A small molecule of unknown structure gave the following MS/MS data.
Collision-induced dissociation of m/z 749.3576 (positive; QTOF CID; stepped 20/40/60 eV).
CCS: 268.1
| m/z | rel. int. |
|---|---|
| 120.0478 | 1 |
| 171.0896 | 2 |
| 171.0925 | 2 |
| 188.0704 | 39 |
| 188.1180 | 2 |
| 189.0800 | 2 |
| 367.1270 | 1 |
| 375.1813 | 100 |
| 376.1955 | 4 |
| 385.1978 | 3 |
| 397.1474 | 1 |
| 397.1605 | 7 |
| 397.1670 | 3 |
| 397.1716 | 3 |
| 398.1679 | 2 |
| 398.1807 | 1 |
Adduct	[2M+H]+
Formula	C22H22N4O2
Smiles	O=C(Nc1ccc(C(=O)N2CCCC2c2nc3ccccc3[nH]2)cc1)C1CC1
